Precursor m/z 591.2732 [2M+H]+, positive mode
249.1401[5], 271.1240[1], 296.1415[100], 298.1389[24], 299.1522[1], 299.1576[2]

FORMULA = C16H22ClNO2
SMILES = Cc1cc(C(=O)N2CCC(O)CC(C)(C)C2)ccc1Cl
NAME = 1-(4-chloro-3-methylbenzoyl)-6,6-dimethylazepan-4-ol
INSTRUMENT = Bruker timsTOF Pro 2
COLLISION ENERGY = 20 eV
CCS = 241.4
